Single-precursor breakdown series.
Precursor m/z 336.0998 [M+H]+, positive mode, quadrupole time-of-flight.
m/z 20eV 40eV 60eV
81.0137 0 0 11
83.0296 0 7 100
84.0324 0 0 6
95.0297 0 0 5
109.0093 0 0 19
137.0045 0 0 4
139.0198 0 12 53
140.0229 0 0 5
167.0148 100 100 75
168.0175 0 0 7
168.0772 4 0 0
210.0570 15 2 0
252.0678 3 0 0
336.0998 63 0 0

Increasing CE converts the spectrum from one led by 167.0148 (C8H4FO3+) to one led by 83.0296 (C5H4F+).
Q: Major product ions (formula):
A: 210.0570 C10H9FNO3+, 167.0148 C8H4FO3+, 139.0198 C7H4FO2+, 109.0093 C6H2FO+, 83.0296 C5H4F+, 81.0137 C5H2F+
Q: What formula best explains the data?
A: C15H14FN3O5
Q: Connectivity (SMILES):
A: Cc1nnc(C2CN(C(=O)c3c(F)ccc4c3OCO4)CCO2)o1
